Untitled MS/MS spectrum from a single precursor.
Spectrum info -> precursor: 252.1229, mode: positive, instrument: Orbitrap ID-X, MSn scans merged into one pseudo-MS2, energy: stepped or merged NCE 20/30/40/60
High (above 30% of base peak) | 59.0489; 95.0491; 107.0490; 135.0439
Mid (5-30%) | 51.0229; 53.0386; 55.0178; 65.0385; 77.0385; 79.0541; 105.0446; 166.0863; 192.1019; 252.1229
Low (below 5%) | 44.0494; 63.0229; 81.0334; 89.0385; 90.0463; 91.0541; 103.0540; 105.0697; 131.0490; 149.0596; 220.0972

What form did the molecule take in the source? [M+H]+. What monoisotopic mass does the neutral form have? 251.1158. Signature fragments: 77.0385 = phenyl. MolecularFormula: C13H17NO4. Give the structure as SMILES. COC(C)C(=O)N(C)Cc1ccc(C(=O)O)cc1.
